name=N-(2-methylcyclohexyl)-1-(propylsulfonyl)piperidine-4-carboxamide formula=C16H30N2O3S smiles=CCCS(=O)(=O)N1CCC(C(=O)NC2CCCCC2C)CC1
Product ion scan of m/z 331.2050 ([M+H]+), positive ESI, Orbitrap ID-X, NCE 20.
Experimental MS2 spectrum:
"mz","rel. int."
"331.204","100"
"236.095","4"
"235.111","25"
"218.084","44"
"190.089","35"
"136.042","3"
"114.128","21"
"97.101","5"
